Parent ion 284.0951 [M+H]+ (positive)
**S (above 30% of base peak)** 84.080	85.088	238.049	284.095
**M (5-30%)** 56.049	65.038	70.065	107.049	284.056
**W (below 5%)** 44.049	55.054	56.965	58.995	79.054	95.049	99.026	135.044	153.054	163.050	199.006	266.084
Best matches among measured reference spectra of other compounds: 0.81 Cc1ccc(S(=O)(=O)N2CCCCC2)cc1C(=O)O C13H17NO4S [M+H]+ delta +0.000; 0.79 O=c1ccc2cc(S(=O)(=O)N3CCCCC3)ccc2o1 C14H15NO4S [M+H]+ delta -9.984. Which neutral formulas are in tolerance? C13H17NO4S (0.0 ppm), C6H12ClF2N9 (+2.1 ppm), C8H18ClN5O2S (+3.0 ppm), C14H10FN5O (+3.1 ppm), C14H18FNS2 (+4.8 ppm); 15 CHNOPSFCl formulas within 5 ppm. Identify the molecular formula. C13H17NO4S. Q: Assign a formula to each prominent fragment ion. 85.088 C5H11N+, 84.080 C5H10N+, 65.038 C5H5+. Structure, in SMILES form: Cc1ccc(C(=O)O)cc1S(=O)(=O)N1CCCCC1. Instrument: Orbitrap ID-X. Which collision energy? NCE 20/30/60 merged.
